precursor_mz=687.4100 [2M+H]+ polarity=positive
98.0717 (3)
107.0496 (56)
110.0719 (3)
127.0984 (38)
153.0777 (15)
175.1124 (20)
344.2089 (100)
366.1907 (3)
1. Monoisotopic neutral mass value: 343.2008
2. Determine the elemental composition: C18H25N5O2
3. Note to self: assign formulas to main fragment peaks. 344.2089 C18H26N5O2+, 127.0984 C5H11N4+, 107.0496 C7H7O+
4. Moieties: urea; benzene ring
5. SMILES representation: CCn1cnnc1CNC(=O)NCc1ccc(OC2CCCC2)cc1
6. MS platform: Bruker timsTOF Pro 2
7. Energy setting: 20/40/60 eV combined
8. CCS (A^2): 263.9
